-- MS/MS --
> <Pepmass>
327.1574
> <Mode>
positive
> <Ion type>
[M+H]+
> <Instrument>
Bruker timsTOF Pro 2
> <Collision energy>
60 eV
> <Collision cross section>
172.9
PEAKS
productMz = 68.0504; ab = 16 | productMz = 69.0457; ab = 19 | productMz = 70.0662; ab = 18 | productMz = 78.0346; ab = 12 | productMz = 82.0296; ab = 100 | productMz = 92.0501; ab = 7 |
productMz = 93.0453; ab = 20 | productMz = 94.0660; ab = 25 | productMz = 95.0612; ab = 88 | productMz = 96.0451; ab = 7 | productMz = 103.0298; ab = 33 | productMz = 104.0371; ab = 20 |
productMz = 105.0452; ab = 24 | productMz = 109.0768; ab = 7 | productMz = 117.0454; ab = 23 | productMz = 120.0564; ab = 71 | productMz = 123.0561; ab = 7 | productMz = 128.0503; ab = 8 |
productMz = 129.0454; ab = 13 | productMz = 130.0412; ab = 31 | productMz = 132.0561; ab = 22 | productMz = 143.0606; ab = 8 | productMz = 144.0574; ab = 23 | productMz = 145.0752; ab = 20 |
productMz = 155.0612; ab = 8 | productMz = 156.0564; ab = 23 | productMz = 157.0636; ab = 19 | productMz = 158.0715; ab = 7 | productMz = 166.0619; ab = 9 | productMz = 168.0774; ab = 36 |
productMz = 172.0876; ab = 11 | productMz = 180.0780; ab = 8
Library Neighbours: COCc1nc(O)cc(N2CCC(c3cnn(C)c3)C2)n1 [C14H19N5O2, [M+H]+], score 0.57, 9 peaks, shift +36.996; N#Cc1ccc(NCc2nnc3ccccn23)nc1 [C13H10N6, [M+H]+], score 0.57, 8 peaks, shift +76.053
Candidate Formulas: C13H27O7P (+2.1 ppm), C16H18N6O2 (+3.1 ppm), C8H19F5N6O2 (+3.6 ppm), C15H25F3O2S (-8.0 ppm); 47 CHNOPSFCl formulas within 10 ppm
Formula: C16H18N6O2
Fragments: 168.0774 C7H10N3O2+, 130.0412 C7H4N3+, 120.0564 C6H6N3+, 103.0298 C6H3N2+, 95.0612 C5H7N2+
Smiles: c1cnc(C#N)cc1NC1CCN(c2cc(=O)n(C)c(=O)n2C)C1
